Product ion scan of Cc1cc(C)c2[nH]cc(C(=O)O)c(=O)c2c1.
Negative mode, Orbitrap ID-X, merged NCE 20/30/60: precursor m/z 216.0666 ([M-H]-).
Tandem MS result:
strong (>30%): 171.0689 [C11H9NO-] 172.0764 [C11H10NO-]
medium (5-30%): 157.0533 [C10H7NO-] 216.0659 [C12H10NO3-]
weak (<5%): 95.0488 170.0611 [C11H8NO-]
